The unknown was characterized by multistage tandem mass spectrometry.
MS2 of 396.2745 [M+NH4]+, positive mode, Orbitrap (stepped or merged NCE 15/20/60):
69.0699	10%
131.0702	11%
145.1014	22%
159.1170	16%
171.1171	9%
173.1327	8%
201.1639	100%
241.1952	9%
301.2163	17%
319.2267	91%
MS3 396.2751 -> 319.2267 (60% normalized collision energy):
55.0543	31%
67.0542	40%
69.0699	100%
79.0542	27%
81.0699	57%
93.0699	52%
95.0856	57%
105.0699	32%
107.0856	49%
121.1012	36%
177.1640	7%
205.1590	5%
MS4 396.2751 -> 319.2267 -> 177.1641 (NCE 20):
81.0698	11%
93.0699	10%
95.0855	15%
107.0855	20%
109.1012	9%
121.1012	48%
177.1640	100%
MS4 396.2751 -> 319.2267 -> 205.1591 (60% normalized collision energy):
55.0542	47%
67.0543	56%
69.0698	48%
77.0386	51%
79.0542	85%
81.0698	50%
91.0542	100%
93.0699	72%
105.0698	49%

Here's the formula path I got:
C22H38NO5+ -(C2H7NO2)-> C20H31O3+ -(C7H10O3)-> C13H21+
C22H38NO5+ -(C2H7NO2)-> C20H31O3+ -(C6H10O2)-> C14H21O+
Identify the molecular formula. C22H34O5
Class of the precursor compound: Prenol lipids / Diterpenoids
Predicted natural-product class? Terpenoids / Diterpenoids
Which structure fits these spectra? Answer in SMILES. CC(=O)OCC1=CCC2C(C)(C)CCCC2(C)C12CCC(C)(CC(=O)O)O2
Give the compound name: 17-Acetoxygrindelic acid
